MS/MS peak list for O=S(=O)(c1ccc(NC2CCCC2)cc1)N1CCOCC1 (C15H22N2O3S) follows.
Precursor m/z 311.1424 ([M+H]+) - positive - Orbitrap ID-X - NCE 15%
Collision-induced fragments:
strong (>30%): 224.0741 [C11H14NO2S+]
medium (5-30%): 156.0113 [C6H6NO2S+] 160.1120 [C11H14N+] 176.1071 243.0799 [C10H15N2O3S+] 311.1424 [C15H23N2O3S+]
weak (<5%): 86.0599 [C4H8NO+]
